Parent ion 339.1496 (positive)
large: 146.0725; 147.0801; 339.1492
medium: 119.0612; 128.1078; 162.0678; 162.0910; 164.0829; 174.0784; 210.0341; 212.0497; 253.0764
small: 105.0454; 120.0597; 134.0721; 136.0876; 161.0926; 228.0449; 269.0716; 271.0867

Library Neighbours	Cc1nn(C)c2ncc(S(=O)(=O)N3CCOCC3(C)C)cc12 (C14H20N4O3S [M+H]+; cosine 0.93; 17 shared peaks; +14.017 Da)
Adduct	[M+H]+
Formula	C15H22N4O3S
Smiles	CCC1(C)COCCN1S(=O)(=O)c1cnc2c(c1)c(C)nn2C
Instrument	Bruker timsTOF Pro 2
Collision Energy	20/40/60 eV combined
Ccs	180.1
